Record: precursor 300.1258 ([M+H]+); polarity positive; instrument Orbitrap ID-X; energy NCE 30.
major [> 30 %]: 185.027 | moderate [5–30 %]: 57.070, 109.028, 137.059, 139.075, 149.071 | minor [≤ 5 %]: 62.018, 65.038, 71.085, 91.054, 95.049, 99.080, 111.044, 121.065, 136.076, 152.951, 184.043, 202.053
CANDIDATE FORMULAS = C17H18ClN3 (-1.3 ppm), C14H21NO4S (-2.0 ppm), C12H15F2N5O2 (-2.9 ppm); 12 CHNOPSFCl formulas within 5 ppm
FORMULA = C14H21NO4S
PRECURSOR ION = C14H22NO4S+
DIAGNOSTIC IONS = 57.070 = butyl cation
SMILES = CCOc1ccc(S(=O)(=O)NC(=O)CC(C)(C)C)cc1
